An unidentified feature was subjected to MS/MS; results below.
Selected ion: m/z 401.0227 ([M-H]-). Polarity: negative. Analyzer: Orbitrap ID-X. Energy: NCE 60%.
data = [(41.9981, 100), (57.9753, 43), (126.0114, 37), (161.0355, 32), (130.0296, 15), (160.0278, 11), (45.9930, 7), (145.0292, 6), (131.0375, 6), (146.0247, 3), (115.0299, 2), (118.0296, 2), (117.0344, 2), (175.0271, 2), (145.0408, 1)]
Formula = C16H11ClN6O3S
Smiles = NC(=S)n1[nH]c(-c2ccc([N+](=O)[O-])cc2)c(N=Nc2cccc(Cl)c2)c1=O
